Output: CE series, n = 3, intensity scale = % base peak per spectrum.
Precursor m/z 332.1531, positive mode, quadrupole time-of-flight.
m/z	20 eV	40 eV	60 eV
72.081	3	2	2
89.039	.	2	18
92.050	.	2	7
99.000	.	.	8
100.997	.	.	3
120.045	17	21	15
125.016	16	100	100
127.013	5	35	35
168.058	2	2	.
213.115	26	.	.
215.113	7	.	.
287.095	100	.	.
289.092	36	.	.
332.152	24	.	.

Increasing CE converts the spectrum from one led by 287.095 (C16H16ClN2O+) to one led by 125.016 (C7H6Cl+).
{"adduct": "[M+H]+", "formula": "C18H22ClN3O", "smiles": "CN(C)CCN(Cc1ccc(Cl)cc1)C(=O)Cc1cccnc1"}
